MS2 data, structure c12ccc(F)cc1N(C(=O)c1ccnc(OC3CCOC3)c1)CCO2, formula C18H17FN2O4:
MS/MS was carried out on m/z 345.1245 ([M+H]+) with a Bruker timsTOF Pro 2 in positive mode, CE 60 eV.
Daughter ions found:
large (above 30% of base peak): 95.037 [C5H5NO+]. medium (5-30%): 94.029, 138.036 [C7H5FNO+], 77.027, 122.024, 153.059 [C8H8FNO+], 152.052 [C8H7FNO+]. small (below 5%): 219.058 [C11H8FN2O2+], 151.051 [C7H7N2O2+], 66.035, 124.057 [C7H7FN+], 78.035.
Collision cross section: 177.0
